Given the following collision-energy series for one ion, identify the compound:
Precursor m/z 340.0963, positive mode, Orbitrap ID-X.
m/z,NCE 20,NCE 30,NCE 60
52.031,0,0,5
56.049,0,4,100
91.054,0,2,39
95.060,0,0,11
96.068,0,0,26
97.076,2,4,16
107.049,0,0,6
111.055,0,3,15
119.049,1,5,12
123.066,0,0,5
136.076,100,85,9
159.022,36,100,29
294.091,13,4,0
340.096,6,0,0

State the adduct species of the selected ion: [M+H]+
Assign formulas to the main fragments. 294.091 C13H16N3O3S+, 159.022 C5H7N2O2S+, 136.076 C8H10NO+, 119.049 C8H7O+, 97.076 C5H9N2+, 96.068 C5H8N2+, 95.060 C5H7N2+, 91.054 C7H7+
Suggest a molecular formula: C14H17N3O5S
Structure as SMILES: O=C(O)C(Cc1ccc(O)cc1)NS(=O)(=O)c1cnn(C)c1C
